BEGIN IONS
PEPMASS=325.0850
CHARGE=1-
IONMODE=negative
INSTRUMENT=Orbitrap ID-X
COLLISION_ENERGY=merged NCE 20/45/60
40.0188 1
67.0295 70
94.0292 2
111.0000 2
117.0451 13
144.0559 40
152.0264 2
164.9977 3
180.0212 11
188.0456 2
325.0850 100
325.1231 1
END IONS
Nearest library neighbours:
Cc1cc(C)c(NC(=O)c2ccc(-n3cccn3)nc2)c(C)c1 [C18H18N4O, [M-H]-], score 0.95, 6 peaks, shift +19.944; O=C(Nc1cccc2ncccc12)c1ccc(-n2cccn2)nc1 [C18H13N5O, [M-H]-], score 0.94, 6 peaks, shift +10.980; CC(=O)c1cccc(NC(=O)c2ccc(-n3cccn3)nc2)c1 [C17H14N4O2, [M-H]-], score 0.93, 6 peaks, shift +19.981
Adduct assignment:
[M-H]-
Exact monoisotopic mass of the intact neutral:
326.0934
Which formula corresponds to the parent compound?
C17H15ClN4O
Which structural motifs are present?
amide, benzene ring, pyridine, pyrazole, aryl chloride
What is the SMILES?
CC(NC(=O)c1ccc(-n2cccn2)nc1)c1ccc(Cl)cc1
Any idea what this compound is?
N-[1-(4-chlorophenyl)ethyl]-6-(1H-pyrazol-1-yl)nicotinamide
